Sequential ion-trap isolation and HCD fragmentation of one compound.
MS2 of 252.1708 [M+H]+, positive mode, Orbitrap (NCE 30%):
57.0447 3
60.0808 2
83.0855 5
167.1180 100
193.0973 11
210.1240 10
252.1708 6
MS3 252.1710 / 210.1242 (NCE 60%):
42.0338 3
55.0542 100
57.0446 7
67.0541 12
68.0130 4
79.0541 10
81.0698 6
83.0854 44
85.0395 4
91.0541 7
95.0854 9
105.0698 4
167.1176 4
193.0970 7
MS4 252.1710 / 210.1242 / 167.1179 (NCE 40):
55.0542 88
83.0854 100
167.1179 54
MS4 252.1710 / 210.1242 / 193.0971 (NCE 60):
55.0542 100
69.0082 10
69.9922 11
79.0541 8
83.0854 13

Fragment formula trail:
C13H22N3O2+, minus C3H6 gives C10H16N3O2+, minus CHNO gives C9H15N2O+
C13H22N3O2+, minus C3H6 gives C10H16N3O2+, minus H3N gives C10H13N2O2+
Question: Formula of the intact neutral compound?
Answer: C13H21N3O2
Question: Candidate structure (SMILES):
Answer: CC(C)NC(=O)Nc1cc(C2(C)CCCC2)on1
